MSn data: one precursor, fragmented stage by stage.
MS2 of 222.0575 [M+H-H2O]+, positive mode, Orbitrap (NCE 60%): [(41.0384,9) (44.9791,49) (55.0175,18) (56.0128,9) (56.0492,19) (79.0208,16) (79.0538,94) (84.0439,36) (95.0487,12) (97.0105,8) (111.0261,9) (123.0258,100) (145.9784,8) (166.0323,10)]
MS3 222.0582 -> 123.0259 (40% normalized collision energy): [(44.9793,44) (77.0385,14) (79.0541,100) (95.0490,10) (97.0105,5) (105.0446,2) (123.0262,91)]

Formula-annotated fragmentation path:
C11H12NO2S+ -(C4H5NO2)-> C7H7S+
FORMULA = C11H13NO3S
SMILES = C1Cc2sccc2CN1C(=O)CCC(=O)O
NAME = 4-oxo-4-{4H,5H,6H,7H-thieno[3,2-c]pyridin-5-yl}butanoic acid
